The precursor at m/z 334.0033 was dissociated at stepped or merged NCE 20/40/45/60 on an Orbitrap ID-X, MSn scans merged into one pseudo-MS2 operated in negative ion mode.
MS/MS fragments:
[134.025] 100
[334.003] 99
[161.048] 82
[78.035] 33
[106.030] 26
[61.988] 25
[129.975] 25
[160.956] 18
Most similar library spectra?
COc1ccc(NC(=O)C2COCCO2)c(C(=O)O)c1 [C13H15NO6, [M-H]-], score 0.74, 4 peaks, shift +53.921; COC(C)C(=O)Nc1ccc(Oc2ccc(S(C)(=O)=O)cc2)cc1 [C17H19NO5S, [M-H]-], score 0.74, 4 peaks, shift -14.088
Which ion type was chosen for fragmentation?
[M-H]-
Possible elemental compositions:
C16H11Cl2NO3 (-3.1 ppm), C8H7F5N3O4P (+3.4 ppm), C15H3ClFN7 (-5.0 ppm); 46 CHNOPSFCl formulas within 5 ppm
Empirical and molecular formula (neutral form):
C16H11Cl2NO3
What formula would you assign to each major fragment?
161.048 C9H7NO2-, 160.956 C6H3Cl2O-, 134.025 C7H4NO2-, 106.030 C6H4NO-, 78.035 C5H4N-
Structure, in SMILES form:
O=C1CCC(=O)N1c1ccc(Oc2ccc(Cl)cc2Cl)cc1
